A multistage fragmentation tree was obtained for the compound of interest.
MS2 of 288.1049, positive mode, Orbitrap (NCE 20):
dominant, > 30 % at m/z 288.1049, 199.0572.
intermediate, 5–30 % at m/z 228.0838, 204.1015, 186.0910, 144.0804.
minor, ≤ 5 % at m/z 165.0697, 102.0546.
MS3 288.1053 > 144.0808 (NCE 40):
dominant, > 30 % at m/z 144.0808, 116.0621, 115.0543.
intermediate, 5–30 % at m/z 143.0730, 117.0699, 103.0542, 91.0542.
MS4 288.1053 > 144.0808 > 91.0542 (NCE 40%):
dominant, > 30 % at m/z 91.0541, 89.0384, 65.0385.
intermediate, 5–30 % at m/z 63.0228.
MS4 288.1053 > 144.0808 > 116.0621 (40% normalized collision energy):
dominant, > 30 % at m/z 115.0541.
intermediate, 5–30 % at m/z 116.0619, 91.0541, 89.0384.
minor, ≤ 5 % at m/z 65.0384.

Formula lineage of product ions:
C16H18NO2S+ -(C6H8O2S)-> C10H10N+ -(C3H3N)-> C7H7+
C16H18NO2S+ -(C6H8O2S)-> C10H10N+ -(CH2N)-> C9H8+
What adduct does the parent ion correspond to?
[M+H]+
State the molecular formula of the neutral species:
C16H17NO2S
Proposed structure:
O=C(O)CCN1CCc2ccccc2C1c1cccs1
Identify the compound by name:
3-(1-(Thiophen-2-yl)-3,4-dihydroisoquinolin-2(1h)-yl)propanoic acid
